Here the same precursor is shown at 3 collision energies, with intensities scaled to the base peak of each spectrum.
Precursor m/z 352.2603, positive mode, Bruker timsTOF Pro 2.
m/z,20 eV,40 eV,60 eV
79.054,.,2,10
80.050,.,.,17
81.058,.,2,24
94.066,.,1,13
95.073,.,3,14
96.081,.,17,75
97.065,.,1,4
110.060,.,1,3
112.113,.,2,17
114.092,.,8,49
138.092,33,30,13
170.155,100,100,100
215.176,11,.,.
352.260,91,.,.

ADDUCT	[M+H]+
FRAGMENTS	215.176 C11H23N2O2+, 170.155 C10H20NO+, 138.092 C8H12NO+, 114.092 C6H12NO+, 112.113 C7H14N+, 96.081 C6H10N+, 95.073 C6H9N+, 94.066 C6H8N+
FORMULA	C19H33N3O3
SMILES	CC1CN(C(C(=O)NC(CC)c2c(C)noc2C)C(C)C)CC(C)O1
